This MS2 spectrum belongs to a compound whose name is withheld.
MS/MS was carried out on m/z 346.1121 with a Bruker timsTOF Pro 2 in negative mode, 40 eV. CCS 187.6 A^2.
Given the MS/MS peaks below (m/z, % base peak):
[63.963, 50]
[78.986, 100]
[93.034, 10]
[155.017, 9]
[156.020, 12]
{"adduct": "[M-H]-", "formula": "C18H21NO4S", "name": "N-[1-(4-ethoxyphenyl)ethyl]-2-methanesulfonylbenzamide", "smiles": "CC(NC(=O)c1ccccc1S(C)(=O)=O)c1ccc(OCC)cc1"}
